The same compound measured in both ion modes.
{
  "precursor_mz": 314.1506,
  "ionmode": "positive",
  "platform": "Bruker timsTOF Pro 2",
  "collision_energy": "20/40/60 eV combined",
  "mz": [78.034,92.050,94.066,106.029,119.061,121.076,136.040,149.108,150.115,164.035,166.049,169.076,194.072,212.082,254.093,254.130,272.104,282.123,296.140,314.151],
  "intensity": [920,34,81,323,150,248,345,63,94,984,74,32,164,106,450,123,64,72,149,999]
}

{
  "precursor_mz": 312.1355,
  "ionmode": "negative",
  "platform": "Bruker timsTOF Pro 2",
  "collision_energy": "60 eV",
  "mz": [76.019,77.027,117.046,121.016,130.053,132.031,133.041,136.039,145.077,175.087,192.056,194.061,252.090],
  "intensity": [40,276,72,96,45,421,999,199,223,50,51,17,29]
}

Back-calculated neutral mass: 313.1433 from 314.1506 as [M+H]+, 313.1428 from 312.1355 as [M-H]-.
What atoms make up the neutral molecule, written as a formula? C17H19N3O3. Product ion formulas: from the [M-H]- precursor, 145.077 C9H9N2-, 136.039 C7H6NO2-, 133.041 C7H5N2O-, 132.031 C7H4N2O-, 77.027 C5H3N-. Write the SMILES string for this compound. CCCNc1ccccc1NC(=O)c1ccc(C(=O)OC)nc1.
